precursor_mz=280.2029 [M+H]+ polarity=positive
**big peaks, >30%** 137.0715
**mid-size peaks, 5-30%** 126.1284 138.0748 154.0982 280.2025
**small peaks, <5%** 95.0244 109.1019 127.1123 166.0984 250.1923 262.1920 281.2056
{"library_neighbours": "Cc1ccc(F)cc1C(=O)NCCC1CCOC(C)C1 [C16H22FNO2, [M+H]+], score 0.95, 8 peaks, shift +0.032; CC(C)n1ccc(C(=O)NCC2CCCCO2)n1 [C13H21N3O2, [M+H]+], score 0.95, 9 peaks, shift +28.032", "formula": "C15H25N3O2", "fragments": "154.0982 C7H12N3O+; 137.0715 C7H9N2O+; 126.1284 C8H16N+; 109.1019 C8H13+; 95.0244 C4H3N2O+", "smiles": "CCCn1cc(C(=O)NCC2CCOC2C(C)C)cn1", "name": "N-{[(2R,3R)-2-(propan-2-yl)oxolan-3-yl]methyl}-1-propyl-1H-pyrazole-4-carboxamide", "instrument": "Bruker timsTOF Pro 2", "collision_energy": "20 eV", "ccs": "171.0"}
